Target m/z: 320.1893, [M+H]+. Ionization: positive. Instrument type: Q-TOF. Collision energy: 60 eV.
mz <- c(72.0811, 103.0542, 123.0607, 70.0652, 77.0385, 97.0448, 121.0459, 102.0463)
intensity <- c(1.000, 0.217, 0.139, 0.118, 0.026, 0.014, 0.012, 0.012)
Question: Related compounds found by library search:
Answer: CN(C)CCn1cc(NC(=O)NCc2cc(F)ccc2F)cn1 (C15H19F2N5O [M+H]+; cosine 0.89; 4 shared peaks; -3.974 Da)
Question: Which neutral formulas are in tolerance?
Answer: C18H26ClN3 (+1.6 ppm), C15H27ClFN3O (-2.0 ppm), C16H22FN5O (+3.7 ppm); 17 CHNOPSFCl formulas within 10 ppm
Question: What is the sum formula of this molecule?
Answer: C16H22FN5O
Question: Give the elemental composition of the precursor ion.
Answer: C16H23FN5O+
Question: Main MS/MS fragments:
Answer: 123.0607 C8H8F+; 103.0542 C8H7+; 72.0811 C4H10N+
Question: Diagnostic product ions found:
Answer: 77.0385 = phenyl
Question: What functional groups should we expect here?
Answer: tertiary amine, urea, benzene ring, pyrazole, aryl fluoride
Question: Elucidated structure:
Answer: CN(C)CCn1ccc(NC(=O)NCCc2cccc(F)c2)n1
